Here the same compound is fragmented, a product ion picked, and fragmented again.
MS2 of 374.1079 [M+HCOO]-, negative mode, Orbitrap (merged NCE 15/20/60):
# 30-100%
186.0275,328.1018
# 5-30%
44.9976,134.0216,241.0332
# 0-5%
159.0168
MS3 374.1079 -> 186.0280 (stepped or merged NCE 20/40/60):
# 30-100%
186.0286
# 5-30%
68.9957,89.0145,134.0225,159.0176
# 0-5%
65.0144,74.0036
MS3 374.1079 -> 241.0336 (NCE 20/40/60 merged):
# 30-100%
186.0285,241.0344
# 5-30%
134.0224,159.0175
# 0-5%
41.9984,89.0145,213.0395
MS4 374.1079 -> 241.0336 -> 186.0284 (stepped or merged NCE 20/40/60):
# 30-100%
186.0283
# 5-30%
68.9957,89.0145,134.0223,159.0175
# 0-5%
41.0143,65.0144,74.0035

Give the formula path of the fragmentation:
C14H15F3N5O4- -(C7H12N2O4)-> C7H3F3N3-
{"formula": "C13H14F3N5O2", "smiles": "O=C(NCc1nnc2cc(C(F)(F)F)ccn12)N1CCOCC1"}
